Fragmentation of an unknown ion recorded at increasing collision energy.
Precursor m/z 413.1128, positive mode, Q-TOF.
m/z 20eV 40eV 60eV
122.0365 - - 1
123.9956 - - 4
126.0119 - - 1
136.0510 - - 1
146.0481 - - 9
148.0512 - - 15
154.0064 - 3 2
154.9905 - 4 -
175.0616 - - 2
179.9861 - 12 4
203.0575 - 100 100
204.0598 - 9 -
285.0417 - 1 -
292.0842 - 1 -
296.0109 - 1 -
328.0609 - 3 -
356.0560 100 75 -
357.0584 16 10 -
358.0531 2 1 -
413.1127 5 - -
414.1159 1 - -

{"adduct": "[M+H]+", "fragments": "356.0560 C16H11ClN5O3+; 179.9861 C8H3ClNO2+", "formula": "C19H17ClN6O3", "smiles": "Cc1c(C(=O)Nc2ccc(Cl)c(C(=O)NC3CC3)c2)cnn1-c1ccc(=O)[nH]n1"}
